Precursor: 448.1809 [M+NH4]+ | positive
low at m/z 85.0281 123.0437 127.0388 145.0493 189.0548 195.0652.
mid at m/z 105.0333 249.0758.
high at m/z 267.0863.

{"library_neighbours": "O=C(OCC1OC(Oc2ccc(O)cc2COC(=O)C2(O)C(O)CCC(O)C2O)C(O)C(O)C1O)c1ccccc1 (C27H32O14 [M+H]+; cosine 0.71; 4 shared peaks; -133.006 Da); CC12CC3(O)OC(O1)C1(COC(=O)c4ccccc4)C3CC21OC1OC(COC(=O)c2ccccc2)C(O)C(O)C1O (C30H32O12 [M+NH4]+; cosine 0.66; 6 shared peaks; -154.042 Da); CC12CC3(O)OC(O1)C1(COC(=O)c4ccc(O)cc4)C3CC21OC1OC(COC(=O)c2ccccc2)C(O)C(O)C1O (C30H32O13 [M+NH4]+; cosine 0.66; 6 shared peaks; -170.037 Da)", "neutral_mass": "430.1475", "formula": "C19H26O11", "fragments": "267.0863 C13H15O6+, 249.0758 C13H13O5+, 145.0493 C6H9O4+, 105.0333 C7H5O+", "diagnostic_ions": "105.0333 = benzoyl", "rdbe": "7", "smiles": "O=C(OCC1OC(OC2COC(CO)C(O)C2O)C(O)C(O)C1O)c1ccccc1", "instrument": "Orbitrap ID-X", "collision_energy": "NCE 20%"}
